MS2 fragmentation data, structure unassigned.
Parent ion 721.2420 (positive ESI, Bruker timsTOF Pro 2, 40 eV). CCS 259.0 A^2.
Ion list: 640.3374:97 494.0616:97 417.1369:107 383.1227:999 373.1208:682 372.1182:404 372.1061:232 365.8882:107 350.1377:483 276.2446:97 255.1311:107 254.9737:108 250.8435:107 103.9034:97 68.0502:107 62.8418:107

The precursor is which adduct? [2M+Na]+
Ion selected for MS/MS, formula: C34H40F2N6NaO4S2+
Which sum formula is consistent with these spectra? C17H20FN3O2S
How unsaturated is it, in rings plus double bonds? 9
Detected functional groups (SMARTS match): amide, methoxy, aniline nitrogen, benzene ring, pyrrolidine, thiazole, aryl fluoride
Which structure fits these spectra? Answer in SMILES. COCc1nc(C(=O)NCC2CCN(c3ccccc3F)C2)cs1
